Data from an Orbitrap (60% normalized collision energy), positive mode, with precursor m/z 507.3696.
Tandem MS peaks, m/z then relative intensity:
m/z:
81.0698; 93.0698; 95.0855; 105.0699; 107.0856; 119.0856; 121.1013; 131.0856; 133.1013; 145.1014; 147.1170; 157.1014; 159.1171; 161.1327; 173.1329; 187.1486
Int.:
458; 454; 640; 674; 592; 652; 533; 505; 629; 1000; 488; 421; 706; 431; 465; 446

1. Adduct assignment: [M+H]+
2. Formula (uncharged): C30H50O6
3. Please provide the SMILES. CC1(C)CC2C3=CCC4C5(C)CCC(O)C(C)(CO)C5CCC4(C)C3(C)CC(O)C2(CO)C(O)C1O
